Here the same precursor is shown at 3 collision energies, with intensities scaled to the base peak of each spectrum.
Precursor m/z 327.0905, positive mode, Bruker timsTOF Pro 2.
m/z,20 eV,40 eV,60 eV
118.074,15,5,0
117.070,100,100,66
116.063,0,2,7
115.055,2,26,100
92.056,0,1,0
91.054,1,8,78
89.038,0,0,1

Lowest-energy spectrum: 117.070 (C9H9+) on top. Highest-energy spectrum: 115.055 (C9H7+) on top.
{"adduct": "[M+H]+", "fragments": "117.070 C9H9+; 115.055 C9H7+; 91.054 C7H7+", "formula": "C16H14N4O2S", "smiles": "O=C(Cc1csc(-c2nnc[nH]2)n1)OCC=Cc1ccccc1"}
